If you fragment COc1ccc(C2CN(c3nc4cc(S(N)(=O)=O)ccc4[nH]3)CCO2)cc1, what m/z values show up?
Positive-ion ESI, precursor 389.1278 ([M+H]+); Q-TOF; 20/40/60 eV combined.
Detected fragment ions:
389.1284 999 C18H21N4O4S+
344.0946 92
329.0713 170 C15H13N4O3S+
249.0912 60
239.0606 551
212.0375 107
159.0798 313 C11H11O+
158.0719 58 C9H8N3+
133.0644 25 C9H9O+
132.0691 31
132.0561 54 C7H6N3+
118.0532 27 C7H6N2+
